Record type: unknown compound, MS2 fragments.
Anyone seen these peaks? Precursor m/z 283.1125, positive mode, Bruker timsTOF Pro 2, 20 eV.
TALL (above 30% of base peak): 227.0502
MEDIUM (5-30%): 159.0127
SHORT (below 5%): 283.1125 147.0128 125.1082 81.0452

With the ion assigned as [M+H]+, the free molecule has mass 283.1125 - 1.0073 = 282.1052.
Of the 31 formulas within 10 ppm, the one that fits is C13H16ClFN4 (+1.7 ppm, RDBE 7).
Fragment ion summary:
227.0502 C9H9ClFN4+, loss of butene (C4H8)
159.0127 C6H5ClFN2+, loss of C7H12N2
The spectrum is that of N-[(1-tert-butyl-1H-pyrazol-4-yl)methyl]-3-chloro-5-fluoropyridin-2-amine, C13H16ClFN4, SMILES CC(C)(C)n1cc(CNc2ncc(F)cc2Cl)cn1.
